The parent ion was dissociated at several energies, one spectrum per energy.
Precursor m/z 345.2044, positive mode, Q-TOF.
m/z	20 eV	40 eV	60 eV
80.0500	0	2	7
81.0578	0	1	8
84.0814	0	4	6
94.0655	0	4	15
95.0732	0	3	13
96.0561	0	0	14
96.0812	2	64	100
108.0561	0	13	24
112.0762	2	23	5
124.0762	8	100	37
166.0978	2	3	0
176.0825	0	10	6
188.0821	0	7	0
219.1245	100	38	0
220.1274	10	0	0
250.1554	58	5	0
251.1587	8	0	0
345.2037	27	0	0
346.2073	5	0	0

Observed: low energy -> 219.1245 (C11H15N4O+) base peak; high energy -> 96.0812 (C6H10N+) base peak.
ADDUCT: [M+H]+
FRAGMENTS: 250.1554 C13H20N3O2+; 219.1245 C11H15N4O+; 124.0762 C7H10NO+; 112.0762 C6H10NO+; 108.0561 C5H6N3+; 96.0812 C6H10N+; 96.0561 C4H6N3+; 95.0732 C6H9N+
FORMULA: C17H24N6O2
SMILES: CCCCc1nc(CN2CCC(C(=O)Nc3ncccn3)CC2)no1
